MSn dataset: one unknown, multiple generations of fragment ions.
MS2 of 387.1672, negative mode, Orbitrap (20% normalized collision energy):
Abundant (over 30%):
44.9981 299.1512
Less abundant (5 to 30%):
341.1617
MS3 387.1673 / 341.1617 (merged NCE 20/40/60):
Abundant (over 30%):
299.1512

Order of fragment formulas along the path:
C19H23N4O5-, minus CH2O2 gives C18H21N4O3-
Adduct: [M+HCOO]-
Formula: C18H22N4O3
Smiles: COCCn1cc(CNC(=O)C2Cc3ccccc3N2C(C)=O)cn1
